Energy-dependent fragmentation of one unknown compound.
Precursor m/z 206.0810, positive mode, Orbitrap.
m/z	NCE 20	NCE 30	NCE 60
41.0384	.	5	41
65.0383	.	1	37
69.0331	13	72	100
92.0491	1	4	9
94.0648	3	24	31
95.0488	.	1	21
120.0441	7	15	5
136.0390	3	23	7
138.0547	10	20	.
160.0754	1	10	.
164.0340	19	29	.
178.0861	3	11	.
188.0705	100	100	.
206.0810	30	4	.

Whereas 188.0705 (C11H10NO2+) is the most intense fragment under gentle conditions, 69.0331 (C4H5O+) prevails under harsh ones.
{"adduct": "[M+H]+", "formula": "C11H11NO3", "smiles": "c1ccc(C(=O)O)cc1NC(=O)C1CC1"}
